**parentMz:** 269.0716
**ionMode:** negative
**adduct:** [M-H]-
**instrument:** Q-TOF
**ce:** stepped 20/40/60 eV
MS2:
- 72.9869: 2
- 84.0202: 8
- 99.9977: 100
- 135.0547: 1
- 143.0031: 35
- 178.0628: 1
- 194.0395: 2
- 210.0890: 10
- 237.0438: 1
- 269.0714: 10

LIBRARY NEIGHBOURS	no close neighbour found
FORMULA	C10H14N4O3S
PRECURSOR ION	C10H13N4O3S-
FRAGMENTS	143.0031 C3H3N4OS-; 99.9977 C2H2N3S-
SMILES	COC(=O)CC1(NC(=O)Nc2nncs2)CCC1
